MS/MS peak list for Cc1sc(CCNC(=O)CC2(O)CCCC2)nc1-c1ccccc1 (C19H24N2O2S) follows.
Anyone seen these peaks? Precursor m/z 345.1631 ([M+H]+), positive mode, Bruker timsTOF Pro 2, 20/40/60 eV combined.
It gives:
ProductMz | Height
202.069 | 100.0
327.153 | 40.3
134.019 | 14.4
345.163 | 11.6
190.069 | 10.1
149.042 | 9.7
115.055 | 7.4
219.095 | 5.8
204.067 | 5.4
116.062 | 4.9
105.070 | 4.5
148.035 | 4.0
